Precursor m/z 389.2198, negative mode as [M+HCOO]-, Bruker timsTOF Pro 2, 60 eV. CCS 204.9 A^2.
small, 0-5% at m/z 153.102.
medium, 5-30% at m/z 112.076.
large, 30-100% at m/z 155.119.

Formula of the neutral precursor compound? C19H28N4O2. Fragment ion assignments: 155.119 C8H15N2O-; 153.102 C8H13N2O-; 112.076 C6H10NO-. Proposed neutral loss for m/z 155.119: C12H14N2O3. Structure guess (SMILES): O=C(NCCNC(=O)C1CCCC1)NC1CCN(c2ccccc2)C1.
